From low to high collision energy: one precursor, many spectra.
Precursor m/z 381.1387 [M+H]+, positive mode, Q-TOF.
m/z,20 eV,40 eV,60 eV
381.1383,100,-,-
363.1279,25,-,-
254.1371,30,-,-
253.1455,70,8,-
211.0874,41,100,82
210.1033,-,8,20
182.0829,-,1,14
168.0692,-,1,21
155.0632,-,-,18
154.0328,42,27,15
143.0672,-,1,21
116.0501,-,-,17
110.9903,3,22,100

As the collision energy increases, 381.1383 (C20H21N4O2S+) gives way to 110.9903 (C5H3OS+) as the dominant ion.
Q: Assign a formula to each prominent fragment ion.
363.1279 C20H19N4OS+, 253.1455 C15H17N4+, 211.0874 C13H11N2O+, 210.1033 C13H12N3+, 168.0692 C11H8N2+, 155.0632 C7H11N2S+, 154.0328 C7H8NOS+, 110.9903 C5H3OS+
From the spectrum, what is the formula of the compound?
C20H20N4O2S
Report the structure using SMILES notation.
O=C(NCCNC(=O)c1cc(C2CC2)nn1-c1ccccc1)c1cccs1
